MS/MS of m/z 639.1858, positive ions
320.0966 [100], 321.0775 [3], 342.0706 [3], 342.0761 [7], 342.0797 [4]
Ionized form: [2M+H]+. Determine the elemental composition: C16H17NO4S. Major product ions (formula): 320.0966 C16H18NO4S+. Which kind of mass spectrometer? Bruker timsTOF Pro 2. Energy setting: 20 eV. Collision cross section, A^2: 238.2.
